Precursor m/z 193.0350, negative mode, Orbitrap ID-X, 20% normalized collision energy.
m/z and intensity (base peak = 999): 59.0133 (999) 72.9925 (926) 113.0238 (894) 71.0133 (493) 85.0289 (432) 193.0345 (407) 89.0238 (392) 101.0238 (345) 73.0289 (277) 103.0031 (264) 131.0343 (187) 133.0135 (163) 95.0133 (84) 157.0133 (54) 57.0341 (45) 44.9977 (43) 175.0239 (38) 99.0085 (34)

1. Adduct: [M-H]-
2. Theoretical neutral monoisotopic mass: 194.0427
3. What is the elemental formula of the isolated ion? C6H9O7-
4. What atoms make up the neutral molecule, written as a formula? C6H10O7
5. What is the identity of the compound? D-GalA
6. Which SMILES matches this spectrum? OC1C(O)OC(C(=O)O)C(O)C1O
7. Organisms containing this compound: Solanum lycopersicum, Eremurus turkestanicus and others
